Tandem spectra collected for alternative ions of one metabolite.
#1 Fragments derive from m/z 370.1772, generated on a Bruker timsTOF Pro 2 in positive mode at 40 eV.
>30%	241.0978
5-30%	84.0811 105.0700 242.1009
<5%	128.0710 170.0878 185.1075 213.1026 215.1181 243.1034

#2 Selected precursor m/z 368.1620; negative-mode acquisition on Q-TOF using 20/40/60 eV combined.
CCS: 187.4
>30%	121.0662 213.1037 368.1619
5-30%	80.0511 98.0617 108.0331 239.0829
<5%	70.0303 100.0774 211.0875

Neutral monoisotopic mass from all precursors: 369.1699 from 370.1772 as [M+H]+, 369.1693 from 368.1620 as [M-H]-.
FORMULA: C20H23N3O4
FRAGMENTS: from the [M-H]- precursor, 239.0829 C14H11N2O2-; 213.1037 C13H13N2O-; 121.0662 C8H9O-; 108.0331 C5H4N2O-; 98.0617 C5H8NO-
NAME: N-[2-(2,3-dimethylphenoxy)pyridin-3-yl]-2-(3-hydroxypiperidin-1-yl)-2-oxoacetamide
SMILES: Cc1cccc(Oc2ncccc2NC(=O)C(=O)N2CCCC(O)C2)c1C
